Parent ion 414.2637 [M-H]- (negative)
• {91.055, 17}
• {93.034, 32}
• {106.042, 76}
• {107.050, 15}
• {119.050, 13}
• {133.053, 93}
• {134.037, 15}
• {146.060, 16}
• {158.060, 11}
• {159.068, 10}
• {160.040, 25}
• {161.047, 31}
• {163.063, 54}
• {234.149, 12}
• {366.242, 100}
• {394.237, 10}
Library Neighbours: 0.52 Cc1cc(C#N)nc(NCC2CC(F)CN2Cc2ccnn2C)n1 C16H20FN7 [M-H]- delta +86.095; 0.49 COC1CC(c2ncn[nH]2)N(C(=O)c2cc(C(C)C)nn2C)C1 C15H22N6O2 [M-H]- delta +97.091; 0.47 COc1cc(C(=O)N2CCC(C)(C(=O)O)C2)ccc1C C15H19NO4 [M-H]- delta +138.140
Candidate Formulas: C25H37NO4 (-3.1 ppm), C16H39FN5O4P (-3.4 ppm), C13H37N9O4S (+4.9 ppm); 19 CHNOPSFCl formulas within 5 ppm
Formula: C25H37NO4
Fragments: 366.242 C24H32NO2-; 163.063 C9H9NO2-; 133.053 C8H7NO-; 106.042 C7H6O-; 93.034 C6H5O-
Class: Benzenoids > Benzene and substituted derivatives > Benzyl alcohols
Smiles: OCc1cc(C(O)CNCCCCCCOCCCCc2ccccc2)ccc1O
Name: salmeterol
Instrument: Orbitrap ID-X
Collision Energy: NCE 60
